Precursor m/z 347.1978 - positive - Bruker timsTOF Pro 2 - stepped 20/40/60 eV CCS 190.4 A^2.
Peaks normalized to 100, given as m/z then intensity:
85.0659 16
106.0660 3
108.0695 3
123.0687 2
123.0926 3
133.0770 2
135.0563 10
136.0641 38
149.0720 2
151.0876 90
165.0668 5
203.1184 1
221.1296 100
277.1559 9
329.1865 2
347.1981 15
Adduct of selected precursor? [M+H]+. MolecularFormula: C19H26N2O4. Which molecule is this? 2-(oxan-2-yl)-N-(3,3,5-trimethyl-4-oxo-2,3,4,5-tetrahydro-1,5-benzoxazepin-7-yl)acetamide. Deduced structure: CN1C(=O)C(C)(C)COc2ccc(NC(=O)CC3CCCCO3)cc21.
